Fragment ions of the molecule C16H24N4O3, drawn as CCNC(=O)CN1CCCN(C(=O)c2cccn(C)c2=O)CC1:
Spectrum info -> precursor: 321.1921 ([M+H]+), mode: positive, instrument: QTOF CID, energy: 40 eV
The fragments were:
136.040:100[C7H6NO2+] 165.066:2[C8H9N2O2+] 179.082:6[C9H11N2O2+] 193.098:7[C10H13N2O2+] 205.098:19[C11H13N2O2+] 248.140:3[C13H18N3O2+]
CCS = 173.1
